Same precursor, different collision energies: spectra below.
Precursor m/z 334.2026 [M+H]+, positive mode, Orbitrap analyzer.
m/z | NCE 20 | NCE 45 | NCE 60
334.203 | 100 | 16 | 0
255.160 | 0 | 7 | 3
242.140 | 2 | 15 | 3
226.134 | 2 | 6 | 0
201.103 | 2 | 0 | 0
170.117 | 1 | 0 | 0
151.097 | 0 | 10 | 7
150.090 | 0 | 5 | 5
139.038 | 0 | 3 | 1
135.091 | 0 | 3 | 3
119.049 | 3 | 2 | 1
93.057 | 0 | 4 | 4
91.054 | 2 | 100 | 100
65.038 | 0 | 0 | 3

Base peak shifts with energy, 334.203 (C20H24N5+) first, then 91.054 (C7H7+) at the top of the ramp.
Question: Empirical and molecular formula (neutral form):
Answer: C20H23N5
Question: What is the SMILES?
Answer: c1ccc(Cn2cnnc2C2CCCN(Cc3ccccn3)C2)cc1
